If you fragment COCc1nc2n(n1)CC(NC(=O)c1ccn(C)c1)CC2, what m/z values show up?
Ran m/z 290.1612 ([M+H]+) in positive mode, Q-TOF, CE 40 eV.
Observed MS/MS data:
m/z intensità assegnazione
107.061 28 C6H7N2+
108.045 653 C6H6NO+
134.072 1000 C7H8N3+
177.078 151 C8H9N4O+
203.093 64
215.094 51 C11H11N4O+
241.109 39 C13H13N4O+
258.136 26 C13H16N5O+
